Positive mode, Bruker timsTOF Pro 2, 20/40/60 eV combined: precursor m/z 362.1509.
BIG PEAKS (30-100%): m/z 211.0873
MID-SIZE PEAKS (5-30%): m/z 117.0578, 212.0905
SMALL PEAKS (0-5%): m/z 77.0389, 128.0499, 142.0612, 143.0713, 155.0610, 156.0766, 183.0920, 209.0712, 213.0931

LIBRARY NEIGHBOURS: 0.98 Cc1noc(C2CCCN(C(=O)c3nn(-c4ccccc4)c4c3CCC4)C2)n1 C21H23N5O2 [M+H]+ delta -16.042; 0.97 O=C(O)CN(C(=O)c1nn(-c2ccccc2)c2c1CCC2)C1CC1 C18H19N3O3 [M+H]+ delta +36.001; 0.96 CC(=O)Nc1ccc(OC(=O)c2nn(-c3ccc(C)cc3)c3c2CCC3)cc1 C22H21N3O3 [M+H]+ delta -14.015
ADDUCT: [M+H]+
NEUTRAL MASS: 361.1426
FORMULA: C21H19N3O3
FRAGMENTS: 211.0873 C13H11N2O+; 117.0578 C8H7N+; 77.0389 C6H5+
SMILES: CC(=O)Nc1ccc(OC(=O)c2nn(-c3ccccc3)c3c2CCC3)cc1
